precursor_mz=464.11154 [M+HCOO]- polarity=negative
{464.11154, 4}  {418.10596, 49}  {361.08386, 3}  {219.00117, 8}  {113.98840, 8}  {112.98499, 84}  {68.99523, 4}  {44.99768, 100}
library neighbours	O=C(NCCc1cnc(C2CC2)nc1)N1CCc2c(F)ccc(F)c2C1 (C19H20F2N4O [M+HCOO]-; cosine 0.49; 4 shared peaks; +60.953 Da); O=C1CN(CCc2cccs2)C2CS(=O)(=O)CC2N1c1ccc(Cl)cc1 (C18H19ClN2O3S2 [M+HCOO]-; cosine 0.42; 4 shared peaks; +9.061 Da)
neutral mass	419.1149
formula	C22H18ClN5O2
precursor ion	C23H19ClN5O4-
smiles	CNC(=O)c1ccc(-c2cnc3cnc(C(=O)N(C)c4ccc(Cl)cc4)cn23)cc1
instrument	Orbitrap ID-X
collision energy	NCE 15%
